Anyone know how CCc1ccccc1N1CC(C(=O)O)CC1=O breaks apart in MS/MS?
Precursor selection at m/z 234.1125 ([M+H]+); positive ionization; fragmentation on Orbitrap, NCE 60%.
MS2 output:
{"mz": [55.0176, 77.0382, 79.0538, 91.0538, 95.0487, 103.0538, 104.0492, 105.0695, 106.0647, 118.0647, 119.0726, 130.0647, 132.0805, 134.0960, 160.0755],
 "intensity": [2, 3, 18, 3, 5, 5, 2, 6, 89, 8, 55, 4, 5, 100, 2],
 "ann": ["C3H3O+", "C6H5+", "C6H7+", "C7H7+", "", "C8H7+", "C7H6N+", "C8H9+", "C7H8N+", "C8H8N+", "C8H9N+", "C9H8N+", "C9H10N+", "C9H12N+", "C10H10NO+"]}
